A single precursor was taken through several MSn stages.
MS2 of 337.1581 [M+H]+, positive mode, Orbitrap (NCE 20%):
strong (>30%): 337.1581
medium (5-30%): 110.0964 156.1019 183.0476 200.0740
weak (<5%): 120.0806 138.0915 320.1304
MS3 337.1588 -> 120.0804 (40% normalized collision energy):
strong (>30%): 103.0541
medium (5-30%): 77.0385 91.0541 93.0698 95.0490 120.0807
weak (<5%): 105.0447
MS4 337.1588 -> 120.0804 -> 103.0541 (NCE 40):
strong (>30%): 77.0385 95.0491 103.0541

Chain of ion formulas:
C17H25N2O3S+ -(C9H15NO3S)-> C8H10N+ -(H3N)-> C8H7+
FORMULA: C17H24N2O3S
SMILES: c1(S(C)(=O)=O)ccccc1CCNC(=O)C12CCCC1NCC2
